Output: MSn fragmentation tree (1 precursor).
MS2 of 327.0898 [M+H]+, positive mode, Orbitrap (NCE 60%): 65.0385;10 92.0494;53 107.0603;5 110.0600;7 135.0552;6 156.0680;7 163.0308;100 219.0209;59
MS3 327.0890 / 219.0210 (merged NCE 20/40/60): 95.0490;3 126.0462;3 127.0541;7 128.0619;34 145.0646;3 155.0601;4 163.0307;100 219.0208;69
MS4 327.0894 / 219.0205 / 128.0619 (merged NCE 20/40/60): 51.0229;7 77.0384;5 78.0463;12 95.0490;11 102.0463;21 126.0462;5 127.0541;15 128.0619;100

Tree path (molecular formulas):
C18H16ClN2O2+, minus C6H8N2 gives C12H8ClO2+, minus C2ClO2 gives C10H8+
- Formula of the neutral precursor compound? C18H15ClN2O2
- Structure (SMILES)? Cc1ccc(-c2ccc(C(=O)NCc3cccnc3)o2)cc1Cl
- Which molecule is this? 5-(3-chloro-4-methylphenyl)-N-(pyridin-3-ylmethyl)furan-2-carboxamide
